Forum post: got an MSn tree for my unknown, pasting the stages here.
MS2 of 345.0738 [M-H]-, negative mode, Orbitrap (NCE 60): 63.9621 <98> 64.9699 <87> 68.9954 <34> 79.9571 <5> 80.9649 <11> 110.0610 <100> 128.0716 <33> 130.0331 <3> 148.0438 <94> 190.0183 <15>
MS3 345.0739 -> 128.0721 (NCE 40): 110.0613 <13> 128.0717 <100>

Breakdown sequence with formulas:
C11H16F3N2O5S- -(C5H6F3NO3S)-> C6H10NO2-
FORMULA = C11H17F3N2O5S
SMILES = O=C(O)C1CCCN(S(=O)(=O)N2CCC(O)(C(F)(F)F)C2)C1
